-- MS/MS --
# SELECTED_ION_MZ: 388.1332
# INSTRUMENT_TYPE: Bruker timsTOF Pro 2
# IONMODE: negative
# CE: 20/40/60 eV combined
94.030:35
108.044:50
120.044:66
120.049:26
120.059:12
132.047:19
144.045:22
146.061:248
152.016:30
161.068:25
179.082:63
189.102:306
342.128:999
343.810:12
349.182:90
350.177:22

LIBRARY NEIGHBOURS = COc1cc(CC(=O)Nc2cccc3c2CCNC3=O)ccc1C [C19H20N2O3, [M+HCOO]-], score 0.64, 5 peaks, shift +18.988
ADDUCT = [M+HCOO]-
FORMULA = C18H21N3O2S
FRAGMENTS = 342.128 C18H20N3O2S-, 189.102 C11H13N2O-, 146.061 C9H8NO-
SMILES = Cc1csc(CNC(=O)N2CC3CC(C2)c2cccc(=O)n2C3)c1
